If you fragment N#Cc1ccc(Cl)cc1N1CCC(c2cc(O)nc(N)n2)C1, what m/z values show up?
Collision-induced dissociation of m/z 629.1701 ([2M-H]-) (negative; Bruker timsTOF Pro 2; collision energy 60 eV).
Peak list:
150.0675, Intensität 0.069
151.0071, Intensität 0.161
230.0488, Intensität 0.037
236.0826, Intensität 0.023
271.0758, Intensität 0.116
272.0588, Intensität 0.471
314.0806, Intensität 1.000
Collision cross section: 273.2
